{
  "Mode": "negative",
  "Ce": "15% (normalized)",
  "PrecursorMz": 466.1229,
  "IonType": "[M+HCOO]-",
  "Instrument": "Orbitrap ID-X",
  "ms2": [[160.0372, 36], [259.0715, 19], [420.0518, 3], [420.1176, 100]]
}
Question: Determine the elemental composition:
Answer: C20H18F3N3O4
Question: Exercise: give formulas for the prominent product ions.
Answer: 420.1176 C20H17F3N3O4-; 259.0715 C13H11N2O4-
Question: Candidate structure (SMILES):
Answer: O=C(NCC1CC(=O)N(c2ccc3c(c2)OCO3)C1)Nc1cccc(C(F)(F)F)c1
